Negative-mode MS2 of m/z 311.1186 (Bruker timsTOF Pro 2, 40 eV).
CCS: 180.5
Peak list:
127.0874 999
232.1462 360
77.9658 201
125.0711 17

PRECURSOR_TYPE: [M-H]-. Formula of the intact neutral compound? C13H20N4O3S. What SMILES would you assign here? Cc1cccnc1CNC(=O)C1CCN(S(N)(=O)=O)CC1.
